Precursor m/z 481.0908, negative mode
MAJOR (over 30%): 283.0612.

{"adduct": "[M+Cl]-", "formula": "C22H22O10", "fragments": "283.0612 C16H11O5-", "class": "Phenylpropanoids and polyketides / Flavonoids", "smiles": "O(C)c1c(OC2OC(CO)C(O)C(O)C2O)cc2oc(-c3ccccc3)cc(=O)c2c1O", "name": "Oroxylin 7-O-glucoside", "instrument": "Orbitrap ID-X", "collision_energy": "15% (normalized)"}
